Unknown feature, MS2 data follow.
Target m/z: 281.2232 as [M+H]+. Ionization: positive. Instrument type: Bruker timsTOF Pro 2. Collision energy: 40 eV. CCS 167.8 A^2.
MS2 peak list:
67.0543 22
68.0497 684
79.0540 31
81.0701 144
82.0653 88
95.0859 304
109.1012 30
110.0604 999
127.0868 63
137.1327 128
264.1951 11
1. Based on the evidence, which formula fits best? C16H28N2O2
2. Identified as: (1-{[(3,5-dimethyl-1,2-oxazol-4-yl)methyl]amino}-3,3,5-trimethylcyclohexyl)methanol
3. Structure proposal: Cc1noc(C)c1CNC1(CO)CC(C)CC(C)(C)C1
